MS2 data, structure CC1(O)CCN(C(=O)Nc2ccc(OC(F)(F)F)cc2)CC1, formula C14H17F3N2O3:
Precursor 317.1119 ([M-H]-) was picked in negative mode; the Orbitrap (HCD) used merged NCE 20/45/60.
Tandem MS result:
41.0029 4
44.9978 5
57.0342 13
69.0342 6
84.9903 42
98.0609 2
112.9855 12
114.0922 5
160.0199 2
162.0377 4
176.0327 19
180.0266 2
202.0122 4
317.1124 100
